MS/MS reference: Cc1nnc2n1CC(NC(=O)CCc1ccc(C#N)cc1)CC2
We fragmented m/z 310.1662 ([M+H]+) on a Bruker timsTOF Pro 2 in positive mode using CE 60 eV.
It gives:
# MAJOR
78.034; 97.064; 103.055; 110.072; 116.050; 130.066; 136.088
# MODERATE
84.056
Collision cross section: 164.8
